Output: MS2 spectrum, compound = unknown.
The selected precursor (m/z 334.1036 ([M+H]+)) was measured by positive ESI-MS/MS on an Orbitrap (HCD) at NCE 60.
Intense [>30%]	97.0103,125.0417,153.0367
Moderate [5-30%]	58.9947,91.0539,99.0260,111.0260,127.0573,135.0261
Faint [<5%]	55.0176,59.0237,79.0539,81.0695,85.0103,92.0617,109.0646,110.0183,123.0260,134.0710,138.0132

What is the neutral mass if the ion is [M+H]+? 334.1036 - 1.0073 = 333.0963 Da.
5 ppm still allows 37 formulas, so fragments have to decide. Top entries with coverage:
C13H17F2N3O3S +1.4 ppm, 100%
C16H19N3OS2 -1.9 ppm, 100%
C16H16FN3O2S +4.8 ppm, 100%
Rather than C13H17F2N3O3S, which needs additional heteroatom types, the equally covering C16H19N3OS2 is selected (-1.9 ppm, RDBE 9).
Product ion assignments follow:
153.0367 C8H9OS+, loss of C8H11N3S
135.0261 C8H7S+, loss of C8H13N3OS
127.0573 C7H11S+, loss of C9H9N3OS
125.0417 C7H9S+, loss of C9H11N3OS
99.0260 C5H7S+, loss of C11H13N3OS
97.0103 C5H5S+, loss of C11H15N3OS
91.0539 C7H7+, loss of C9H13N3OS2; benzyl/tropylium
Suggested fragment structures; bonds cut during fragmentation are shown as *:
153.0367 *C(=O)c1csc(C)c1CC
127.0573 *c1csc(C)c1CC
125.0417 *c1csc(C)c1CC
99.0260 *c1csc(C)c1*
The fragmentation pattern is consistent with CCc1c(C(=O)NNC(=S)NCc2ccccc2)csc1C, formula C16H19N3OS2.
